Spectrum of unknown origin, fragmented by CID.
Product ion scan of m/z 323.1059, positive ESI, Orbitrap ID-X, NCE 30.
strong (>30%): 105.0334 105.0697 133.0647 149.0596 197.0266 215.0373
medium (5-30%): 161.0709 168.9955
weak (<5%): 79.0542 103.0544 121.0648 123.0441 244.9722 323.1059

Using [M+H]+, the arithmetic 323.1059 - 1.0073 gives 322.0986 Da for M.
35 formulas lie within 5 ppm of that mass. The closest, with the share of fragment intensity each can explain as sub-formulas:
C15H18N2O4S -0.3 ppm, 100%
C13H12F2N6O2 -1.1 ppm, 98%
C14H16FN4O2P -2.7 ppm, 98%
C9H19N6O3PS +2.9 ppm, 83%
C12H19FN2O5S -3.9 ppm, 96%
The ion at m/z 168.9955 discriminates the candidates: C15H18N2O4S gives C7H5O3S+, while C13H12F2N6O2 offers no subformula.
best_formula=C15H18N2O4S ppm_error=-0.3 rdbe=8
Key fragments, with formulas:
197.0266 C9H9O3S+, loss of C6H10N2O
168.9955 C7H5O3S+, loss of C8H14N2O
133.0647 C9H9O+, loss of C6H10N2O3S
105.0697 C8H9+, loss of C7H10N2O4S
105.0334 C7H5O+, loss of C8H14N2O3S
Observed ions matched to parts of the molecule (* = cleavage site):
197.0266 *S(=O)(=O)c1cccc2c1OCCC2
133.0647 *c1cccc2c1OCCC2
Structure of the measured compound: N-[5-(propan-2-yl)-1,2-oxazol-3-yl]-3,4-dihydro-2H-1-benzopyran-8-sulfonamide, C15H18N2O4S, CC(C)c1cc(NS(=O)(=O)c2cccc3c2OCCC3)no1.
